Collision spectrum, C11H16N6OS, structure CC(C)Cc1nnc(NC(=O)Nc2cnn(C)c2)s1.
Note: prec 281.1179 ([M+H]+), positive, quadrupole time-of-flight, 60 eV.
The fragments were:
69.009 / 9.7%
69.045 / 4.6% <C3H5N2+>
74.006 / 16.8%
75.002 / 59.3%
81.045 / 4.6% <C4H5N2+>
83.990 / 4.2% <C3H2NS+>
96.056 / 3.4% <C4H6N3+>
99.002 / 7.9% <C3H3N2S+>
100.980 / 5.5%
115.021 / 100.0%
116.055 / 4.5%
124.052 / 5.3% <C5H6N3O+>
141.001 / 5.3% <C4H3N3OS+>
142.008 / 7.7% <C4H4N3OS+>
158.075 / 8.7%
